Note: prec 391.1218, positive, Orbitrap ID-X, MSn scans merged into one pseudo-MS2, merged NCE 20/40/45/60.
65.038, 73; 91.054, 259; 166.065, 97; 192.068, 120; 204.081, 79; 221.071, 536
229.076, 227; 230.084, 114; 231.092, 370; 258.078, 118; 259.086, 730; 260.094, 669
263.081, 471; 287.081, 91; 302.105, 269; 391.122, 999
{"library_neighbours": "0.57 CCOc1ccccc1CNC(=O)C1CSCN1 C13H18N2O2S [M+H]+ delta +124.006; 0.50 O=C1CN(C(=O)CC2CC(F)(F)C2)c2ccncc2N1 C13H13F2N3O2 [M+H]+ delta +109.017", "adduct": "[M+H]+", "candidate_formulas": "C21H18N4O2S (-1.3 ppm), C14H24F2O8S (-3.8 ppm), C20H23Cl2F3 (+4.2 ppm), C12H27ClN4O4S2 (-4.4 ppm), C13H16F6N4O3 (+4.8 ppm); 78 CHNOPSFCl formulas within 5 ppm", "formula": "C21H18N4O2S", "precursor_ion": "C21H19N4O2S+", "fragments": "263.081 C16H11N2O2+; 221.071 C14H9N2O+; 192.068 C13H8N2+; 91.054 C7H7+", "smiles": "c1ccc2nc(-c3sc(NC)nc3C)n(-c3ccc(C(C)=O)cc3)c(=O)c2c1"}
